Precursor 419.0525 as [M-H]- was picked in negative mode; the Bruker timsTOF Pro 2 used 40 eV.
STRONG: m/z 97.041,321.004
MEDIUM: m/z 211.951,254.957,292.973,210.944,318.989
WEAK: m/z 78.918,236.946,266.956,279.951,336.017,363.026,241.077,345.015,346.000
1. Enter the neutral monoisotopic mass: 420.0597
2. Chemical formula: C18H18BrFN4O2
3. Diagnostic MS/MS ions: 78.918 = bromide
4. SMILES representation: CCc1nc(C2CCCCN2C(=O)c2cc3c(F)cc(Br)cc3[nH]2)no1
